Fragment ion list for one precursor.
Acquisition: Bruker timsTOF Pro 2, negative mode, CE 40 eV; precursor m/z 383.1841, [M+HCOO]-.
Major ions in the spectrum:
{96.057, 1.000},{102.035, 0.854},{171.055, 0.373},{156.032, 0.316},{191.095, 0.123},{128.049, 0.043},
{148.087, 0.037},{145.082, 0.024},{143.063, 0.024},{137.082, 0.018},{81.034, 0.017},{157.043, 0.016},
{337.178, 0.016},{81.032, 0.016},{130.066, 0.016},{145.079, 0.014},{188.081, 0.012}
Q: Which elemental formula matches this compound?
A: C18H22N6O
Q: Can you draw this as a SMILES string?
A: CCc1nc2n(n1)CCCC2NC(=O)NC(C)c1cccc(C#N)c1
